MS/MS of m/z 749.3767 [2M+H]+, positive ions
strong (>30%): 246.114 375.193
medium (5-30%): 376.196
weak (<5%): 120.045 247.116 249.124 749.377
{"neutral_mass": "374.1842", "formula": "C20H26N2O5", "smiles": "C1(C)CC(C(=O)Nc2ccc(C(=O)N3CCC(C(=O)O)CC3)cc2)CCO1", "instrument": "Bruker timsTOF Pro 2", "collision_energy": "20/40/60 eV combined", "ccs": "275.5"}
